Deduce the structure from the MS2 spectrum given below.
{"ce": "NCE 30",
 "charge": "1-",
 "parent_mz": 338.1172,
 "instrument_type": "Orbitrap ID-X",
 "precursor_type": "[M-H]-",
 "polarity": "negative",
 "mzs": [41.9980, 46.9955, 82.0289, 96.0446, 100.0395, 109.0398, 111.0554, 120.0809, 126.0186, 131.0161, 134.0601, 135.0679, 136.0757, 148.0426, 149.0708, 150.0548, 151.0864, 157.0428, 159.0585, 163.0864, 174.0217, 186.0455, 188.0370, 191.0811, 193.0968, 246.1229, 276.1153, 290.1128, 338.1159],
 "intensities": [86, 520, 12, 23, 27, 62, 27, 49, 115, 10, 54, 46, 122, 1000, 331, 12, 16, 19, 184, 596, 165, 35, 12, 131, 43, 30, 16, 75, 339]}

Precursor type [M-H]-; M(neutral) = 338.1172 + 1.0073 = 339.1245 Da.
29 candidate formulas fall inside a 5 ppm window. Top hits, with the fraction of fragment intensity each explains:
C10H22ClN7O2S +0.2 ppm, 87%
C9H22N7O3PS +0.7 ppm, 98%
C15H21N3O4S -2.4 ppm, 100%
C13H15F2N7O2 -3.1 ppm, 75%
C13H20F3N3O2S +4.8 ppm, 93%
C15H21N3O4S explains the most fragment signal, so it is taken as the formula (-2.4 ppm, 7 rings plus double bonds).
Proposed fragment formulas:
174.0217 C6H8NO3S-, loss of C9H12N2O
163.0864 C9H11N2O-, loss of C6H9NO3S
149.0708 C8H9N2O-, loss of C7H11NO3S
148.0426 C5H10NO2S-, loss of C10H10N2O2
46.9955 CH3S-, loss of C14H17N3O4
We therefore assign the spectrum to CSCCC(NC(=O)Cn1nc2c(cc1=O)CCCC2)C(=O)O, a compound of formula C15H21N3O4S.
